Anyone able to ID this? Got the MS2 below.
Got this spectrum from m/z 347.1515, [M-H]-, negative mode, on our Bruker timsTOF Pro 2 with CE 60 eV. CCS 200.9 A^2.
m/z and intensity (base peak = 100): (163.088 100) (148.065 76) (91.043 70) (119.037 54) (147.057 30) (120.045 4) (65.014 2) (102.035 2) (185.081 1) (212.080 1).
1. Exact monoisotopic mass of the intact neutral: 348.1586
2. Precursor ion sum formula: C20H19N4O2-
3. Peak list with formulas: 163.088 C9H11N2O-; 148.065 C8H8N2O-; 147.057 C8H7N2O-; 120.045 C7H6NO-; 91.043 C6H5N-
4. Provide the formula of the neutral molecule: C20H20N4O2
5. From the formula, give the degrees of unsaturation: 13
6. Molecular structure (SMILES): CN(C)C(=O)c1ccc(NC(=O)c2cnn(Cc3ccccc3)c2)cc1
